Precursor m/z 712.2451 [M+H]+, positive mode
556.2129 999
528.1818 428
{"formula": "C39H39Cl2N5O4", "class": "Indoles and derivatives / Indolecarboxylic acids and derivatives", "smiles": "n12c(c(CCCOc3cc(C)c(Cl)c(C)c3)c3ccc(Cl)c(-c4c(C)nn(C)c4C)c31)C(=O)N(c1cn(C)c3ccc(C(=O)O)cc13)CC2C", "instrument": "Orbitrap ID-X", "collision_energy": "NCE 30"}
